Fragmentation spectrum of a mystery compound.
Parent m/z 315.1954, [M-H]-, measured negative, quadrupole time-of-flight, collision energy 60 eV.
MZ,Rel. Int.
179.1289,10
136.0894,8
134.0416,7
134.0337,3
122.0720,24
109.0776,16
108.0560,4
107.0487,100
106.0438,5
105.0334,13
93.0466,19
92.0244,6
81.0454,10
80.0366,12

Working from [M-H]-: M = 315.1954 + 1.0073 = 316.2027 Da.
Within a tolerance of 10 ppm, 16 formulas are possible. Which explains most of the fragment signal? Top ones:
C14H29N4O2P -0.4 ppm, 96%
C13H25FN6O2 +1.2 ppm, 96%
C16H24N6O +4.8 ppm, 97%
Parsimony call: C16H24N6O (+4.8 ppm, RDBE 8) beats C14H29N4O2P, which covers the fragments equally but needs more heteroatom kinds.
Peak-by-peak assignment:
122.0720 C6H8N3-, loss of C10H15N3O
109.0776 C6H9N2-, loss of C10H14N4O
93.0466 C5H5N2-, loss of C11H18N4O
81.0454 C4H5N2-, loss of C12H18N4O
80.0366 C4H4N2-, loss of C12H19N4O
ID: CCCn1cc(C(=O)N2CCN(CC)C(c3ncc[nH]3)C2)cn1  FORMULA: C16H24N6O
